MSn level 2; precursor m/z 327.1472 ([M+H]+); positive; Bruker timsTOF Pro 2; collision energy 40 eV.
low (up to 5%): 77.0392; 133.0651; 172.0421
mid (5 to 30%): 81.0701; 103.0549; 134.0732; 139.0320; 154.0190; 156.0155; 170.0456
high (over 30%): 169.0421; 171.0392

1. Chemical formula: C16H23ClN2O3
2. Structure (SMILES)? c1(CCNC(=O)NC2CCC(O)CC2)cc(Cl)ccc1OC
